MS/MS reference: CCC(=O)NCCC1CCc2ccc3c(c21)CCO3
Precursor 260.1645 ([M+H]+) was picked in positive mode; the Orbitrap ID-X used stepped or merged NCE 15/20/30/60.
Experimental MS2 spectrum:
#Ion m/z  relative abundance  annotation
204.1385  999  C13H18NO+
260.1648  737  C16H22NO2+
159.0805  621  C11H11O+
187.1119  208  C13H15O+
133.0648  151  C9H9O+
172.0884  97  C12H12O+
158.0726  90  C11H10O+
131.0856  69  C10H11+
57.0335  64  C3H5O+
161.0962  63  C11H13O+
144.0570  49  C10H8O+
145.0648  35  C10H9O+
131.0492  31  C9H7O+
141.0699  29  C11H9+
91.0542  22  C7H7+
105.0699  22  C8H9+
